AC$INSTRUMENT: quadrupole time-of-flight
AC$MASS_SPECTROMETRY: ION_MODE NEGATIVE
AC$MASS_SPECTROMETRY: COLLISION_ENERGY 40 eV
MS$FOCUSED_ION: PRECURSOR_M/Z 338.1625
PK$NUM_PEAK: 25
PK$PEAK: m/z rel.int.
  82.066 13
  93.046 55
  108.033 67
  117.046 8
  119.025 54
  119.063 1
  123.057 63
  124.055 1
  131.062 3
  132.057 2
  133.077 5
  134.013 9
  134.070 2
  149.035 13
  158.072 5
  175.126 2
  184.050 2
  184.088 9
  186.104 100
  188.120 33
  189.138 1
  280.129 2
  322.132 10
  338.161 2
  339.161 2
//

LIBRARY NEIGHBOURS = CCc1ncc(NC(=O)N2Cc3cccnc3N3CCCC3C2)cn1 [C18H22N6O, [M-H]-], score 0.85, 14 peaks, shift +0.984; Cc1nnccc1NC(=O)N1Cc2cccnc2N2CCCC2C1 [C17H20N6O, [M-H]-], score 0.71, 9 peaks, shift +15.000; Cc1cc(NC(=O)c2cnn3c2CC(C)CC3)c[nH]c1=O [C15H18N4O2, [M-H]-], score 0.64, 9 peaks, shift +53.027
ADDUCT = [M-H]-
NEUTRAL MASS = 339.1695
CANDIDATE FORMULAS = C10H23ClFN9O (-0.1 ppm), C18H21N5O2 (+0.7 ppm), C15H25ClF3N3 (+2.6 ppm), C16H20F3N5 (+7.9 ppm); 32 CHNOPSFCl formulas within 10 ppm
FORMULA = C18H21N5O2
SMILES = COc1cncc(NC(=O)N2Cc3cccnc3N3CCCC3C2)c1
